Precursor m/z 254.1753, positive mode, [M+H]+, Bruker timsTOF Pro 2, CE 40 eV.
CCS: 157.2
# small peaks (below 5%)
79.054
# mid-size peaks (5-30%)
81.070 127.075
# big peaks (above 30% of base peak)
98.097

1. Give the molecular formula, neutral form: C14H23NO3
2. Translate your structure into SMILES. O=C(OCC)C1(NC(=O)C2CCC2)CCCCC1
